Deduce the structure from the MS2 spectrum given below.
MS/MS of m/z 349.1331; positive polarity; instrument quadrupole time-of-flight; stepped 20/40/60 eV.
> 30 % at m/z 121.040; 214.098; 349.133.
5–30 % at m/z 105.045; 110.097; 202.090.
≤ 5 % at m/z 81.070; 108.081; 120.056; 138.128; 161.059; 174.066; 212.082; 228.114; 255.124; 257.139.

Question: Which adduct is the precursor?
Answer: [M+H]+
Question: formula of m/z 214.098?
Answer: C12H12N3O+
Question: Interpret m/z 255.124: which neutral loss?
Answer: C2H6O2S
Question: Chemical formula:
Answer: C16H20N4O3S
Question: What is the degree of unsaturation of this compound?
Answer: 9
Question: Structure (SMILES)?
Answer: CCS(=O)(=O)N1CC2CCCC2(c2nc(-c3cccnc3)no2)C1
